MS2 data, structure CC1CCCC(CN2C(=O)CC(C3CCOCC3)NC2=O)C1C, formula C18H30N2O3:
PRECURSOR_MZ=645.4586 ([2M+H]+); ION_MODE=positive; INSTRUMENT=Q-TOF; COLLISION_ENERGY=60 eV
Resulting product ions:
large [> 30 %]:
323.2336 [C18H31N2O3+],199.1078 [C9H15N2O3+],114.0918 [C6H12NO+]
medium [5–30 %]:
250.2173 [C16H28NO+],142.1593 [C9H20N+],97.0655 [C6H9O+]
